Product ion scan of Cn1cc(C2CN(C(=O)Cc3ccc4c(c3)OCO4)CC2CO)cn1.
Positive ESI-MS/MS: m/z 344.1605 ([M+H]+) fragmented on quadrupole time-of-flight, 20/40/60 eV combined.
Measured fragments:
95.0615 6 C5H7N2+
135.0451 54 C8H7O2+
135.0928 6 C8H11N2+
147.0924 5 C9H11N2+
153.1030 20 C8H13N2O+
164.1192 5 C9H14N3+
182.1294 32 C9H16N3O+
344.1609 100 C18H22N3O4+
Ion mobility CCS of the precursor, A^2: 186.6
